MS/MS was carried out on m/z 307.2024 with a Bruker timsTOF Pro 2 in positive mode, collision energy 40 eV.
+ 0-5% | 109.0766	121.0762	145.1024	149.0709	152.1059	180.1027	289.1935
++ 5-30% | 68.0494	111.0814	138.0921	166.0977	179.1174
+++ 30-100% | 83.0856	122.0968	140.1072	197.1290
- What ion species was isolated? [M+H]+
- Which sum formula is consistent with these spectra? C17H26N2O3
- Structural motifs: amide, alcohol, pyrrolidine
- Exam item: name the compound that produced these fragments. 2-cyclopentyl-N-(2-{2-hydroxy-4-azatricyclo[4.2.1.0,3,7]nonan-4-yl}-2-oxoethyl)acetamide
- Proposed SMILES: C1C2CC3CC2C(C3O)N1C(=O)CNC(=O)CC1CCCC1
